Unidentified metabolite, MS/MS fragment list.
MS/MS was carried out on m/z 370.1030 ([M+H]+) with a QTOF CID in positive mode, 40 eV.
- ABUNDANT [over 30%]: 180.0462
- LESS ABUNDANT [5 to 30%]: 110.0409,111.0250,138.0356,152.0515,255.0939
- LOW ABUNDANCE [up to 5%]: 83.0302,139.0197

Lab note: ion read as [M+H]+, so M = 370.1030 - 1.0073 = 369.0957 Da.
Formula: C19H16FN3O2S, +2.7 ppm, RDBE 13 (one of 126 candidates at 10 ppm).
Candidate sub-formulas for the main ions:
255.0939 C15H12FN2O+, loss of C4H5NOS
180.0462 C9H7FNO2+, loss of C10H10N2S
152.0515 C8H7FNO+, loss of C11H10N2OS
138.0356 C7H5FNO+, loss of C12H12N2OS
110.0409 C6H5FN+, loss of C13H12N2O2S
Identity: 5-acetamido-2-fluoro-N-(4-methyl-1,3-thiazol-2-yl)-N-phenylbenzamide, C19H16FN3O2S, structure CC(=O)Nc1ccc(F)c(C(=O)N(c2ccccc2)c2nc(C)cs2)c1.
